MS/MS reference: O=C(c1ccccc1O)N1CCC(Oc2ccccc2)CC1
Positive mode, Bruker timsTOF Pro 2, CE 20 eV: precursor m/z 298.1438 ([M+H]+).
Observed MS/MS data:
m/z (Th) | Intensity (%) | ion
:-: | :-: | :-:
84.081 | 14 | C5H10N+
121.029 | 51 | C7H5O2+
178.123 | 100 | C11H16NO+
204.102 | 11 | C12H14NO2+
298.144 | 33 | C18H20NO3+
